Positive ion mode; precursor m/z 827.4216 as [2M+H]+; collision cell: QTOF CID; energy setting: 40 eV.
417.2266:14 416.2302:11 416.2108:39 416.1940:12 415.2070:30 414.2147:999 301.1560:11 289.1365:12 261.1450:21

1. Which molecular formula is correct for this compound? C21H27N5O4
2. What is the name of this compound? 5-methyl-1-(4-{4-[2-(morpholin-4-yl)-2-oxoethyl]piperazine-1-carbonyl}phenyl)-2,3-dihydro-1H-imidazol-2-one
3. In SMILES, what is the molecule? Cc1c[nH]c(=O)n1-c1ccc(C(=O)N2CCN(CC(=O)N3CCOCC3)CC2)cc1
